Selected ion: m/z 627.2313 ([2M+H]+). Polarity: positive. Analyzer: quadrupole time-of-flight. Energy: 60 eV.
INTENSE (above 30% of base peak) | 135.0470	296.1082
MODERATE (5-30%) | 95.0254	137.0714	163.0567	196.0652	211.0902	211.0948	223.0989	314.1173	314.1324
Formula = C18H16FNO3
Fragments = 296.1082 C18H15FNO2+
Smiles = O=C(O)c1cccc(CNC(=O)C2CC2c2ccc(F)cc2)c1
